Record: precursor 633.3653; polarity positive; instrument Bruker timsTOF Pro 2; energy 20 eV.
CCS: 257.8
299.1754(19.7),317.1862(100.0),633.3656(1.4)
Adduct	[2M+H]+
Formula	C18H24N2O3
Name	N-(4-hydroxycyclohexyl)-2-[4-(2-oxopyrrolidin-1-yl)phenyl]acetamide
Smiles	O=C1CCCN1c1ccc(CC(=O)NC2CCC(O)CC2)cc1
